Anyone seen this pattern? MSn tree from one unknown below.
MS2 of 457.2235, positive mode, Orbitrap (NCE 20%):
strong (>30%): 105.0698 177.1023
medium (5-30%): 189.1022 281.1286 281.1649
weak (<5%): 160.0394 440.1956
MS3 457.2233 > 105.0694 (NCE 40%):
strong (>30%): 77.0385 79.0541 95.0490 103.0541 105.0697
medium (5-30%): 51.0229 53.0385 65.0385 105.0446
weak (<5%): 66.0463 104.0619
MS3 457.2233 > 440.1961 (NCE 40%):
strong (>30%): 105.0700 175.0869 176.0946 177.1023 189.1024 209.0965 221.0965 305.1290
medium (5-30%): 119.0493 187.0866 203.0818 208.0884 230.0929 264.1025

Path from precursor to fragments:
C27H29N4O3+ -(C19H20N4O3)-> C8H9+
C27H29N4O3+ -(H3N)-> C27H26N3O3+
adduct: [M+H]+
formula: C27H28N4O3
smiles: C1Cc2cc(NC(=O)NCc3cccc(C(=O)NCc4ccc(C)cc4)c3)ccc2N(C)C1=O
